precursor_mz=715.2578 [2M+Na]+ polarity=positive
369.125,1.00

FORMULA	C18H22N2O3S
SMILES	c1(C)ccc(CN(C)C)cc1NS(=O)(=O)c1ccc2c(c1)CCO2
INSTRUMENT	Bruker timsTOF Pro 2
COLLISION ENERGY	20/40/60 eV combined
CCS	242.4
